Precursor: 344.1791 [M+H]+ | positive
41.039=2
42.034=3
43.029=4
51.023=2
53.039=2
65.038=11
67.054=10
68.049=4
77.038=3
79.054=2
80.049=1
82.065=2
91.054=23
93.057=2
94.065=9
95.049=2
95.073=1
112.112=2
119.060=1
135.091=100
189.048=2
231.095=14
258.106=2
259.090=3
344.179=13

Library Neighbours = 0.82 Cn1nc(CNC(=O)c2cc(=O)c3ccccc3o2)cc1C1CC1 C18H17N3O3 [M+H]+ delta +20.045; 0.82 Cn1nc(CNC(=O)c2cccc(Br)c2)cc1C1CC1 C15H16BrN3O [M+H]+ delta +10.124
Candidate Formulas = C19H25N3OS (0.0 ppm), C13H24F3N3O4 (-0.2 ppm), C11H27ClFN7S (-0.9 ppm), C13H28Cl2FN5 (+3.6 ppm); 22 CHNOPSFCl formulas within 5 ppm
Formula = C19H25N3OS
Precursor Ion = C19H26N3OS+
Smiles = Cn1nc(CN(C(=O)Cc2cccs2)C2CCCC2)cc1C1CC1
Instrument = Orbitrap ID-X, MSn scans merged into one pseudo-MS2
Collision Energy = stepped or merged NCE 20/30/40/60
